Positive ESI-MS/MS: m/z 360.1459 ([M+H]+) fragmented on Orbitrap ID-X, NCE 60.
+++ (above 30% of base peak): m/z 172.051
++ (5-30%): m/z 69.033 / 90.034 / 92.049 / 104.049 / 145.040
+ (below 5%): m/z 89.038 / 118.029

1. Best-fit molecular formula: C20H17N5O2
2. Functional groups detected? amide, benzene ring
3. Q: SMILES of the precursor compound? O=C(NCCc1coc(-c2ccccc2)n1)c1ccccc1-n1cncn1
